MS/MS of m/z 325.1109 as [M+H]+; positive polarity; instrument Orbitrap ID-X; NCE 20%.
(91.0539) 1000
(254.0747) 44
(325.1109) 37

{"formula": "C17H16N4OS", "fragments": "91.0539 C7H7+", "diagnostic_ions": "91.0539 = benzyl/tropylium", "smiles": "CCN(Cc1ccccc1)C(=O)c1csc(-c2cnccn2)n1"}
